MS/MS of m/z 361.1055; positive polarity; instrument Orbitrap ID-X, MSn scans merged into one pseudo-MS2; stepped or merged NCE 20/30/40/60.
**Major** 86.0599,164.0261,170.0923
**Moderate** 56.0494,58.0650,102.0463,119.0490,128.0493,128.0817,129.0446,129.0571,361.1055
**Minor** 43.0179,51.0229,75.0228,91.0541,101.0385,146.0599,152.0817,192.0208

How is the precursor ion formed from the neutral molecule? [M+H]+. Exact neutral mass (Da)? 360.0989. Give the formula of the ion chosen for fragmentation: C17H18ClN4O3+. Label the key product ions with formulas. 170.0923 C7H12N3O2+, 164.0261 C9H7ClN+, 86.0599 C4H8NO+. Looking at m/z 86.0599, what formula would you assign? C4H8NO+. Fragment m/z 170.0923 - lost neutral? C10H6ClNO. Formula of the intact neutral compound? C17H17ClN4O3. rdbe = 11. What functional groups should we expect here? amide, benzene ring, indole, morpholine, aryl chloride. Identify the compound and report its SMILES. Cc1nc(C2CN(C(=O)Cc3c[nH]c4ccc(Cl)cc34)CCO2)no1.
